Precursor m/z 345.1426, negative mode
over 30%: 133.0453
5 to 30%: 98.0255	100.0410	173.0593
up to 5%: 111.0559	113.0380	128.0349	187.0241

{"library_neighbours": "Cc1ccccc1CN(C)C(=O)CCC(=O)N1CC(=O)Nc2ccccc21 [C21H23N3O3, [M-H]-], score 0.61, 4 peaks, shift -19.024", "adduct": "[M-H]-", "formula": "C16H21F3N2O3", "fragments": "173.0593 C9H8F3-; 133.0453 C9H6F-; 100.0410 C4H6NO2-", "groups": "alcohol, urea, benzene ring, trifluoromethyl", "smiles": "CC(c1ccccc1C(F)(F)F)C(C)NC(=O)NC1COCC1O", "instrument": "Bruker timsTOF Pro 2", "collision_energy": "40 eV", "ccs": "175.1"}
